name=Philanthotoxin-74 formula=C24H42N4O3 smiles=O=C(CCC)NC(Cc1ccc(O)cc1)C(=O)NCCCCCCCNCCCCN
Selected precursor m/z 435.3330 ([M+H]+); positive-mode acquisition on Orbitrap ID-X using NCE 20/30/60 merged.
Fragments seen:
136.076 100% <C8H10NO+>;
72.081 72% <C4H10N+>;
131.154 24% <C7H19N2+>;
185.201 19% <C11H25N2+>;
435.334 15% <C24H43N4O3+>;
418.307 13% <C24H40N3O3+>;
114.128 11% <C7H16N+>;
206.117 9% <C12H16NO2+>;
55.054 6% <C4H7+>;
364.260 5% <C20H34N3O3+>;
195.186 5% <C12H23N2+>;
119.049 5% <C8H7O+>;
91.054 5% <C7H7+>;
168.175 4% <C11H22N+>;
234.112 3% <C13H16NO3+>
